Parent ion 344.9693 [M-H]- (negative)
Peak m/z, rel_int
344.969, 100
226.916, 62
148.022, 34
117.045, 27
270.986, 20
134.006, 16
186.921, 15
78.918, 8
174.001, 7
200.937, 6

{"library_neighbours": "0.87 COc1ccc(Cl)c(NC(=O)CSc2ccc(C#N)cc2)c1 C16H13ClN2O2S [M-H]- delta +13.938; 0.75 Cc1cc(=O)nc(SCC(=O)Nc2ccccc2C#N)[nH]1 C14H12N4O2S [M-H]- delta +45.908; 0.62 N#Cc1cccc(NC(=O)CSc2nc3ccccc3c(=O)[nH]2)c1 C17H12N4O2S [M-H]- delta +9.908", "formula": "C15H11BrN2OS", "fragments": "226.916 C8H4BrOS-; 186.921 C6H4BrS-; 148.022 C8H6NS-; 134.006 C7H4NS-; 117.045 C7H5N2-", "smiles": "N#Cc1ccc(NC(=O)CSc2ccc(Br)cc2)cc1", "instrument": "Orbitrap ID-X", "collision_energy": "NCE 20%"}
